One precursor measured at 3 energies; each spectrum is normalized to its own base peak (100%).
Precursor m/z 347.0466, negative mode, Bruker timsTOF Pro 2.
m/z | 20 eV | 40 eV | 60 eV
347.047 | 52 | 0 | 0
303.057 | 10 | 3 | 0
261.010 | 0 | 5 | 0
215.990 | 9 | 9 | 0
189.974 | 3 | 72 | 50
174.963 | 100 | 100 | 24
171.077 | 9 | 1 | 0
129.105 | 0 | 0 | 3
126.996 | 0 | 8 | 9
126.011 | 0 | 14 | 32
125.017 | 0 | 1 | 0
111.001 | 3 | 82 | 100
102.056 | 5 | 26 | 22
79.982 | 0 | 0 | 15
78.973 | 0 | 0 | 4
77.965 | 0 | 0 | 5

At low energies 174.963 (C6H4ClO2S-) dominates the spectrum; 111.001 (C6H4Cl-) does so at high energies.
Give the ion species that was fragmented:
[M-H]-
Fragment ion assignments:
189.974 C6H5ClNO2S-; 174.963 C6H4ClO2S-; 111.001 C6H4Cl-; 102.056 C4H8NO2-; 79.982 H2NO2S-
State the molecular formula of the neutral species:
C13H17ClN2O5S
Library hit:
2-[2-(4-chlorobenzenesulfonamido)propanamido]butanoic acid
What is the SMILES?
O=S(=O)(NC(C)C(=O)NC(CC)C(=O)O)c1ccc(Cl)cc1
